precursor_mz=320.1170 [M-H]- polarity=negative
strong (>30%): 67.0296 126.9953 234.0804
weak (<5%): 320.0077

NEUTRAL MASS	321.1244
FORMULA	C16H20ClN3O2
GROUPS	amide; benzene ring; imidazole; aryl chloride
SMILES	CC(C)(Oc1ccc(Cl)cc1)C(=O)NCCCn1ccnc1
INSTRUMENT	Orbitrap ID-X
COLLISION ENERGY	30% (normalized)
